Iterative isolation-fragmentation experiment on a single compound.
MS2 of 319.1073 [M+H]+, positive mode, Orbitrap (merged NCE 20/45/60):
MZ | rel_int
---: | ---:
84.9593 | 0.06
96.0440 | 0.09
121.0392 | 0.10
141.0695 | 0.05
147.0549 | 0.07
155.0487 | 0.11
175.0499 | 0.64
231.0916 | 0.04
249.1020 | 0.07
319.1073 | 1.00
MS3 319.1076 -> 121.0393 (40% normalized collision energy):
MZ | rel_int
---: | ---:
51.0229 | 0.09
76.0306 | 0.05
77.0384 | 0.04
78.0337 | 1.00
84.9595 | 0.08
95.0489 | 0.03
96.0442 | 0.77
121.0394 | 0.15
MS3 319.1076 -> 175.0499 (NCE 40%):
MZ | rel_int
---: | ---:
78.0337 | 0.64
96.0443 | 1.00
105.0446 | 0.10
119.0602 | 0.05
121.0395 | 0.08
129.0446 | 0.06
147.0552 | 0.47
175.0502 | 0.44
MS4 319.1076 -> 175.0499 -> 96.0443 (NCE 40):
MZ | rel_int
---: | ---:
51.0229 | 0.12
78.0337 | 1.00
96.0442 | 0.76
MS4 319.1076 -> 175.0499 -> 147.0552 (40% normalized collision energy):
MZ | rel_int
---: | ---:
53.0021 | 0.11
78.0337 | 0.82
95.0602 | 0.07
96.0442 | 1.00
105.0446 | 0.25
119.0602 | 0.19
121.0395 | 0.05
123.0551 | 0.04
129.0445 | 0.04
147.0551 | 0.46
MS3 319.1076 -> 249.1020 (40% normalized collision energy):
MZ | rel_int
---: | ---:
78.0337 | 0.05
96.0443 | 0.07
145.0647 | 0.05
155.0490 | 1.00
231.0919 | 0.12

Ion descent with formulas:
C19H15N2O3+ -(C13H10O2)-> C6H5N2O+
C19H15N2O3+ -(C10H8O)-> C9H7N2O2+ -(CO)-> C8H7N2O+
C19H15N2O3+ -(C3H2O2)-> C16H13N2O+
1. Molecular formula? C19H14N2O3
2. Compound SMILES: O=C1CC2c3ccccc3C1C1C(=O)N(c3cccnc3)C(=O)C21
3. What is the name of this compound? 11-(3-pyridinyl)-11-azatetracyclo[6.5.2.0~2,7~.0~9,13~]pentadeca-2,4,6-triene-10,12,14-trione
